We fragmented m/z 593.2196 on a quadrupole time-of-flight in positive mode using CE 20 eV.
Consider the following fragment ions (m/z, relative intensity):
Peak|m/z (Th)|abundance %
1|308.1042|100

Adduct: [2M+Na]+
Formula: C12H19N3O3S
Fragments: 308.1042 C12H19N3NaO3S+
